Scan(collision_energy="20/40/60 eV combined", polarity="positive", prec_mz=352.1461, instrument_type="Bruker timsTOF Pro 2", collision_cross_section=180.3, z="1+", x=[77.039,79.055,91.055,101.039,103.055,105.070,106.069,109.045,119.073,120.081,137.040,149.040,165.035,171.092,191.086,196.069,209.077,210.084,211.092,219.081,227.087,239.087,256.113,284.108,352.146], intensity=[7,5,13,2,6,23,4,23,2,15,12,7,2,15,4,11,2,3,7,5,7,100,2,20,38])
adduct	[M+H]+
neutral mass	351.1383
precursor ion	C20H19FN3O2+
fragments	239.087 C16H12FO+, 109.045 C7H6F+, 105.070 C8H9+
diagnostic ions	109.045 = fluorobenzyl, 91.055 = benzyl/tropylium
formula	C20H18FN3O2
rdbe	13
groups	amide; benzene ring; pyrazole; aryl fluoride
name	5-fluoro-N-({3-[(1H-pyrazol-1-yl)methyl]phenyl}methyl)-2,3-dihydro-1-benzofuran-2-carboxamide
smiles	O=C(NCc1cccc(Cn2cccn2)c1)C1Cc2cc(F)ccc2O1
